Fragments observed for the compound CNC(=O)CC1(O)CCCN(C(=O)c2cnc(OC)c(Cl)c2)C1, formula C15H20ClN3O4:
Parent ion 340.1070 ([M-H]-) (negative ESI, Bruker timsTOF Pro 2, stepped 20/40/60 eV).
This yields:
**large** 267.055
**medium** 199.051 216.053
**small** 154.977 235.026 251.021
CCS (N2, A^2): 178.9
